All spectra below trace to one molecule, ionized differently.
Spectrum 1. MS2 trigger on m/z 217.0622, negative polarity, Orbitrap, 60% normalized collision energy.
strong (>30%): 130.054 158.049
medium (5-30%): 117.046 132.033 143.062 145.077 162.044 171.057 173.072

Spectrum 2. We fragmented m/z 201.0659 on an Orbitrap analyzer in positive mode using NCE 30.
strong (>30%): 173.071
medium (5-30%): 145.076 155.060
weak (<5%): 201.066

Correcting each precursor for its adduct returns 218.0695 from 217.0622 as [M-H]-; 218.0692 from 201.0659 as [M+H-H2O]+.
FORMULA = C11H10N2O3
FRAGMENTS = from the [M-H]- precursor, 173.072 C10H9N2O-; 171.057 C10H7N2O-; 158.049 C9H6N2O-; 145.077 C9H9N2-; 130.054 C8H6N2-
SMILES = c1(=O)[nH]c2ccccc2nc1CCC(=O)O
